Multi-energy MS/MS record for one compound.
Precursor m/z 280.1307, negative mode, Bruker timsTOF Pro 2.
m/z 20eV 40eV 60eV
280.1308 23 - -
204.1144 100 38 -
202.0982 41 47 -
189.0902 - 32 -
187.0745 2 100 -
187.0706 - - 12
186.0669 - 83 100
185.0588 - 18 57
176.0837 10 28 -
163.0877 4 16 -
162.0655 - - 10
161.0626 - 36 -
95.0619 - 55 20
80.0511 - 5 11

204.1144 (C11H14N3O-) is most intense at low collision energy but is overtaken by 186.0669 (C10H8N3O-) at high collision energy.
What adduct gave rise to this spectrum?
[M-H]-
Label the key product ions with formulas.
204.1144 C11H14N3O-; 202.0982 C11H12N3O-; 186.0669 C10H8N3O-; 176.0837 C9H10N3O-; 163.0877 C9H11N2O-; 162.0655 C8H8N3O-; 95.0619 C5H7N2-; 80.0511 C5H6N-
Provide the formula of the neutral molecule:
C13H19N3O4
Write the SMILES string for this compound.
COCC1(C(=O)O)CCCN1C(=O)c1cn(C)nc1C
